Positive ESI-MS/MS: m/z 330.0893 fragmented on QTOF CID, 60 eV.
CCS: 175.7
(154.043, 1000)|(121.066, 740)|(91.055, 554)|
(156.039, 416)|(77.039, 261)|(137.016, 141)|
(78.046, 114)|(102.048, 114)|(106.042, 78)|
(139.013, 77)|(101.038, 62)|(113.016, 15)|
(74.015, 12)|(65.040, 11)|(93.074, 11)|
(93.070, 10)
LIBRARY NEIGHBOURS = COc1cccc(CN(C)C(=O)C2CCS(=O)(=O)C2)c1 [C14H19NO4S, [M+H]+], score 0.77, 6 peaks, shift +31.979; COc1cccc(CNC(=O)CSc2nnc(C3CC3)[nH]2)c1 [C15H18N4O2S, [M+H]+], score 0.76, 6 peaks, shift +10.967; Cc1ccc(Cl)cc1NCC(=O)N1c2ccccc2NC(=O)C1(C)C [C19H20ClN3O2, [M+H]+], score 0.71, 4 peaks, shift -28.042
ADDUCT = [M+H-NH3]+
NEUTRAL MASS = 346.1084
FORMULA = C18H19ClN2O3
SMILES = COc1cccc(CC(=O)NC(C)(C(N)=O)c2cccc(Cl)c2)c1
